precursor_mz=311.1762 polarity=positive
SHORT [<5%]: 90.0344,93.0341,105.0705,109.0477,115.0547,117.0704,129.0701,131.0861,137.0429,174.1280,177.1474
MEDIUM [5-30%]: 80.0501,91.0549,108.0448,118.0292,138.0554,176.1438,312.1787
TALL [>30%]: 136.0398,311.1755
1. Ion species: [M+H]+
2. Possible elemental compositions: C19H22N2O2 (+2.6 ppm), C18H27ClO2 (-3.3 ppm), C12H19FN8O (+7.5 ppm); 25 CHNOPSFCl formulas within 10 ppm
3. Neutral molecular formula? C19H22N2O2
4. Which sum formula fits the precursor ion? C19H23N2O2+
5. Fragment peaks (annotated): 176.1438 C12H18N+; 138.0554 C7H8NO2+; 136.0398 C7H6NO2+; 118.0292 C7H4NO+; 117.0704 C9H9+; 108.0448 C6H6NO+; 91.0549 C7H7+; 80.0501 C5H6N+
6. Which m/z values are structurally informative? 91.0549 = benzyl/tropylium
7. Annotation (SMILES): N1(C(=O)c2ccc(O)nc2C)CCCC(c2ccccc2)CC1
8. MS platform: Bruker timsTOF Pro 2
9. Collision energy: stepped 20/40/60 eV
10. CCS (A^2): 269.0
